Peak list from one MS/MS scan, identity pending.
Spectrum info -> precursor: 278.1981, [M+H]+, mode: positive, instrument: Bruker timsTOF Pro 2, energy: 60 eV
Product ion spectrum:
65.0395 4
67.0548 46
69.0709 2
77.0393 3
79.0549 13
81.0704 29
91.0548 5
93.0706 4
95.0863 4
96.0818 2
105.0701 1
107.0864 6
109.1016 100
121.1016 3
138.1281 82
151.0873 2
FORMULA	C14H23N5O
SMILES	Cn1cc(CNC(=O)C2NCCC3CCCCC32)nn1
NAME	N-[(1-methyl-1H-1,2,3-triazol-4-yl)methyl]-decahydroisoquinoline-1-carboxamide
